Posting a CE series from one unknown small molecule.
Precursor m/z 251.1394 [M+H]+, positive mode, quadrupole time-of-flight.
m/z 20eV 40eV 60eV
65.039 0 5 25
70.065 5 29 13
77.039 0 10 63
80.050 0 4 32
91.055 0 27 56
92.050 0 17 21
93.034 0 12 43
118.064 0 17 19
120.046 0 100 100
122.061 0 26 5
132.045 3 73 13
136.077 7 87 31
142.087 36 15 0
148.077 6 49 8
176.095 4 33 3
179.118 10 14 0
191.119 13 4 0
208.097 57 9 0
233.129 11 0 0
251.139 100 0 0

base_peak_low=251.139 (C13H19N2O3+); base_peak_high=120.046 (C7H6NO+)
FRAGMENTS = 233.129 C13H17N2O2+; 208.097 C11H14NO3+; 191.119 C11H15N2O+; 179.118 C10H15N2O+; 176.095 C10H12N2O+; 148.077 C9H10NO+; 142.087 C7H12NO2+; 136.077 C8H10NO+
FORMULA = C13H18N2O3
SMILES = C1CN(C(=O)COC)CCN1c1ccccc1O
